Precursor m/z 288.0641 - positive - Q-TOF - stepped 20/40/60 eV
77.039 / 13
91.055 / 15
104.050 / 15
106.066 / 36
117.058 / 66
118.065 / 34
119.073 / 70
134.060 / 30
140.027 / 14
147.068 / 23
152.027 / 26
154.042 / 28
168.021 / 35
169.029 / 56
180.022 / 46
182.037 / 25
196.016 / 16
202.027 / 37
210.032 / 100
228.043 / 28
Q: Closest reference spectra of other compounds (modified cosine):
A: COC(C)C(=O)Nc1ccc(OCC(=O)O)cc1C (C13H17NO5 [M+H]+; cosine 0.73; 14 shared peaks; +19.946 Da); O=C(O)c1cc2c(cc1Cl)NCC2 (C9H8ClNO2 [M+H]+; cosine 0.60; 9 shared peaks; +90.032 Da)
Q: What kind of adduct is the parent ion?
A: [M+H]+
Q: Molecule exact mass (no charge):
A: 287.0561
Q: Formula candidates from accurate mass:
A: C13H9F4NO2 (-0.4 ppm), C7H11F2N3O7 (+1.1 ppm), C12H14ClNO5 (+2.7 ppm); 46 CHNOPSFCl formulas within 10 ppm
Q: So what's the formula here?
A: C12H14ClNO5
Q: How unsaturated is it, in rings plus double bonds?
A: 6
Q: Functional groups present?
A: carboxylic acid, amide, methoxy, benzene ring, aryl chloride
Q: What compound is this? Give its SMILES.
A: COC(C)C(=O)Nc1ccc(OCC(=O)O)c(Cl)c1
Q: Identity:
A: 2-[2-chloro-4-(2-methoxypropanamido)phenoxy]acetic acid
